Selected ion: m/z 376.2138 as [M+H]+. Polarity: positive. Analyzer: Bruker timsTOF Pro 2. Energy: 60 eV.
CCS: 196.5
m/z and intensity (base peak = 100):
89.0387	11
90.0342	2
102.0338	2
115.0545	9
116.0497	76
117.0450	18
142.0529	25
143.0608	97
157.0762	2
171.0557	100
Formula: C22H25N5O
Groups: amide; tertiary amine; aniline nitrogen; benzene ring; piperazine; pyrazole
Smiles: CCN1CCN(c2ccccc2NC(=O)c2ccc(-n3cccn3)cc2)CC1
